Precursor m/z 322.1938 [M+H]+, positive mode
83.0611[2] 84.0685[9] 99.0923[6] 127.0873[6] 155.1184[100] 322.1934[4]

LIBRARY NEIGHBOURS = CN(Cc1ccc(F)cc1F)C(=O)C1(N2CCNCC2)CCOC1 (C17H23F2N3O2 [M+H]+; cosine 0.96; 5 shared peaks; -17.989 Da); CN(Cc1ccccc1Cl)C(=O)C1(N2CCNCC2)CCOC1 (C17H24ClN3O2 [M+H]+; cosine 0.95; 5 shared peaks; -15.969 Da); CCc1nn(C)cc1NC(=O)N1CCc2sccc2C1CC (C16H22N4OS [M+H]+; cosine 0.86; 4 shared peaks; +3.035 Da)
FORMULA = C17H24FN3O2
PRECURSOR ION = C17H25FN3O2+
GROUPS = amide; secondary amine; tertiary amine; benzene ring; piperazine; aryl fluoride
SMILES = CN(Cc1ccccc1F)C(=O)C1(N2CCNCC2)CCOC1
INSTRUMENT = Bruker timsTOF Pro 2
COLLISION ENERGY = 20/40/60 eV combined
